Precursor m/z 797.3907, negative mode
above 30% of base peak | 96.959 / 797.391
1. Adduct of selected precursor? [M+Cl]-
2. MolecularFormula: C41H62O13
3. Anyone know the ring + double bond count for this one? 11
4. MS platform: Orbitrap ID-X
5. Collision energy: merged NCE 20/30/60
